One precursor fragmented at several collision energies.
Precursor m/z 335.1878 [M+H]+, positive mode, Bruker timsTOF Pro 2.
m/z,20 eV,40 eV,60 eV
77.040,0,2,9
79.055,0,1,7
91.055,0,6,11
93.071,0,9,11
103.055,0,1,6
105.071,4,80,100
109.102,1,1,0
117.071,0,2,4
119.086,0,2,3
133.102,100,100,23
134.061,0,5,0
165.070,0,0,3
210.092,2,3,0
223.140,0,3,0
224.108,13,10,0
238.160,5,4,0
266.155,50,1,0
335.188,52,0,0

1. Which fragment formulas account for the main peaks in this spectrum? 266.155 C18H20NO+, 133.102 C10H13+, 93.071 C7H9+, 91.055 C7H7+
2. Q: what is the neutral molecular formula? C20H22N4O
3. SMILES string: Cc1ccc(C(C)(C)C(=O)Nc2cccc(Cn3cncn3)c2)cc1
4. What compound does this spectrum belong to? 2-methyl-2-(4-methylphenyl)-N-{3-[(1H-1,2,4-triazol-1-yl)methyl]phenyl}propanamide
